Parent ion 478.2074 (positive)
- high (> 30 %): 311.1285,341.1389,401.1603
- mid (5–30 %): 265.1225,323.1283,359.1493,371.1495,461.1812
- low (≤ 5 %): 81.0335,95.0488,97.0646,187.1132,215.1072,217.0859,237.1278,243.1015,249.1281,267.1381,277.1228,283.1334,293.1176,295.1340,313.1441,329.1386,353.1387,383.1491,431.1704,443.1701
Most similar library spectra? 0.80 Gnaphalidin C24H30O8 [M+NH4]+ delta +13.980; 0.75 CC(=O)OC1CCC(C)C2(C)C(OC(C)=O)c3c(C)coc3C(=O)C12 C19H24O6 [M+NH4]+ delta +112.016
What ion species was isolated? [M+NH4]+
Possible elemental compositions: C20H25ClN8O3 (-0.5 ppm), C24H28O9 (+0.5 ppm), C17H32Cl2F2N6S (-4.0 ppm); 131 CHNOPSFCl formulas within 5 ppm
Best-fit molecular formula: C24H28O9
Biosynthetic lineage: Terpenoids; Diterpenoids
Which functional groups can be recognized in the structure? ester; lactone; ketone; furan; epoxide
Any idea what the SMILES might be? CC(=O)OCC12C(=O)CC(C)C3(CC(c4ccoc4)OC3=O)C1CCC(OC(C)=O)C21CO1
Identify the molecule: Teucryeminone
Instrument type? Orbitrap ID-X
Collision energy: 15% (normalized)
